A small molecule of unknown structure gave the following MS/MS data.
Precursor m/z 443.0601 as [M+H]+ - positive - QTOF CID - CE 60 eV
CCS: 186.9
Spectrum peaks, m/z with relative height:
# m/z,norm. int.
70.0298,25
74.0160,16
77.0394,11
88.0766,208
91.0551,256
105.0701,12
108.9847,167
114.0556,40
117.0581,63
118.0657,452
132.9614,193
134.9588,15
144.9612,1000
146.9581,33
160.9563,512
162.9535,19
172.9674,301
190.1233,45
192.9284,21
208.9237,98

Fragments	144.9612 C6H3Cl2+, 118.0657 C8H8N+, 91.0551 C7H7+
Formula	C19H20Cl2N2O4S
Groups	amide, sulfonamide, benzene ring, morpholine, aryl chloride
Smiles	c1(Cl)cccc(Cl)c1S(=O)(=O)NC(Cc1ccccc1)C(=O)N1CCOCC1
